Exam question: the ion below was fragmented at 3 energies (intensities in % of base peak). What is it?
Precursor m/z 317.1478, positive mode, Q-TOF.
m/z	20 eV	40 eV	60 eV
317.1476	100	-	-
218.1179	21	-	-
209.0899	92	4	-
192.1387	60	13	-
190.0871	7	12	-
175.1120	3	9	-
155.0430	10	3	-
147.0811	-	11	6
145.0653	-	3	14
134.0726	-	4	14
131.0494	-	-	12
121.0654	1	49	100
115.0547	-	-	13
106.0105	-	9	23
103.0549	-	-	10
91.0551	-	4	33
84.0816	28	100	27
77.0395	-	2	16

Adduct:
[M+H]+
What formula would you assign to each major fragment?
218.1179 C13H16NO2+; 209.0899 C8H12F3N2O+; 192.1387 C12H18NO+; 190.0871 C11H12NO2+; 145.0653 C10H9O+; 134.0726 C9H10O+; 131.0494 C9H7O+; 115.0547 C9H7+
Elemental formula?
C15H19F3N2O2
Structural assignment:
COc1ccc(C2CCN(C(=O)NCC(F)(F)F)CC2)cc1
